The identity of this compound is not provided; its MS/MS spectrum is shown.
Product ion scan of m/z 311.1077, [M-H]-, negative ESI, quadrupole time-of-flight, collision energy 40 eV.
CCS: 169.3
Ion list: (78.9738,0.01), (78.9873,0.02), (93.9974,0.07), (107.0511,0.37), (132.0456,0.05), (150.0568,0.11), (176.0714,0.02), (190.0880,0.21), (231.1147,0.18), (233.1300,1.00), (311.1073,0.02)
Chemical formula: C14H20N2O4S
Compound: 2-hydroxy-N-[(1-methanesulfonylpyrrolidin-3-yl)methyl]-4-methylbenzamide
Suggested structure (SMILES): Cc1ccc(C(=O)NCC2CCN(S(C)(=O)=O)C2)c(O)c1
